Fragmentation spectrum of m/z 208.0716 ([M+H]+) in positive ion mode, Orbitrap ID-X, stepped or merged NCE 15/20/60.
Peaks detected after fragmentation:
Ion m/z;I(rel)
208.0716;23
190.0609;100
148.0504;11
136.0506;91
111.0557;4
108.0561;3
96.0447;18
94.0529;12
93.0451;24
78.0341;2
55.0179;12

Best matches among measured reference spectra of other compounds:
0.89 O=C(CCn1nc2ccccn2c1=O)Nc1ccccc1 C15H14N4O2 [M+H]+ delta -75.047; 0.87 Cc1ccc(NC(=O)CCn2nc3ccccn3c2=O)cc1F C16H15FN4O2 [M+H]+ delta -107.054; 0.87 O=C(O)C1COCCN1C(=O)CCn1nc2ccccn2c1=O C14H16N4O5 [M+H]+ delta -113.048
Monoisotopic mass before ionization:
207.0644
Elemental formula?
C9H9N3O3
Molecular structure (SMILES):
O=C(O)CCn1nc2ccccn2c1=O
